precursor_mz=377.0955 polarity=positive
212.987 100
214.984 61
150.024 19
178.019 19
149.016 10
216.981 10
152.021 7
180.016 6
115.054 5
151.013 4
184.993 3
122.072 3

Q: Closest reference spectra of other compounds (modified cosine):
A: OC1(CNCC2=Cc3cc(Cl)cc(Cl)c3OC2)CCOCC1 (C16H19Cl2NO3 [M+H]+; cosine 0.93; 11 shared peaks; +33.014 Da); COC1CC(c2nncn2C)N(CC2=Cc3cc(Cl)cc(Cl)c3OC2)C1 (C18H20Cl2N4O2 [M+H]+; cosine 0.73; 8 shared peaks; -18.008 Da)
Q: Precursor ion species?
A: [M+H]+
Q: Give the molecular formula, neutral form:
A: C18H18Cl2N4O
Q: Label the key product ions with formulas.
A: 212.987 C10H7Cl2O+, 184.993 C9H7Cl2+, 150.024 C9H7Cl+, 149.016 C9H6Cl+
Q: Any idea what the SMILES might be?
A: C1Oc2c(Cl)cc(Cl)cc2C=C1CN1CCN(c2cccnn2)CC1
Q: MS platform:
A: Bruker timsTOF Pro 2
Q: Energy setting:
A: 40 eV
Q: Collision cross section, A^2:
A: 197.3
